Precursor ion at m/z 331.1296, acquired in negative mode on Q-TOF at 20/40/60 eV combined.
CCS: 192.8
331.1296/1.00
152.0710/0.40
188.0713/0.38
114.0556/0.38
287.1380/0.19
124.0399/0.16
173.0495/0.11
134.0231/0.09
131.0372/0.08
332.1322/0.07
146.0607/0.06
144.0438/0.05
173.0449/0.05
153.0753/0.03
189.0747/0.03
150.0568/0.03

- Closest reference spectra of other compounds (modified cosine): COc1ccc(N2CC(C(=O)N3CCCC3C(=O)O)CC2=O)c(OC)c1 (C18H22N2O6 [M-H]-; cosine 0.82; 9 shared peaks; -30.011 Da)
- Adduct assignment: [M-H]-
- Monoisotopic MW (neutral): 332.1372
- Formula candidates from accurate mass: C20H25ClS (+1.0 ppm), C17H20N2O5 (-1.0 ppm), C23H18F2 (-2.4 ppm), C10H25N2O8P (+6.1 ppm), C13H26ClFO6 (-10.0 ppm); 61 CHNOPSFCl formulas within 10 ppm
- From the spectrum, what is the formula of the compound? C17H20N2O5
- Neutral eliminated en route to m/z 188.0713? C6H9NO3
- Structure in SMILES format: COc1ccc(N2CC(C(=O)N3CCCC3C(=O)O)CC2=O)cc1
